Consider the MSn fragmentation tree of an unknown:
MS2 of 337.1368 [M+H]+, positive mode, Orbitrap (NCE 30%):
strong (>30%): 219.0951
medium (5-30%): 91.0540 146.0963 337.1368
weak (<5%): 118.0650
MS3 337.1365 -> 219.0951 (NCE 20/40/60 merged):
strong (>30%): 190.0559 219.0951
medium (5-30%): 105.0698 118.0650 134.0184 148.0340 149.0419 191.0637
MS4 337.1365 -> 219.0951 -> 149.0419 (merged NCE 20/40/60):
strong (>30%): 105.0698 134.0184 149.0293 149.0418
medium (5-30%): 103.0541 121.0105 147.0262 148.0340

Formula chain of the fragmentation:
C20H21N2OS+ -(C8H6O)-> C12H15N2S+
Question: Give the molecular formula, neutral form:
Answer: C20H20N2OS
Question: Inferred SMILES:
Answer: CCN(C(=O)Cc1ccccc1)c1nc(-c2ccc(C)cc2)cs1
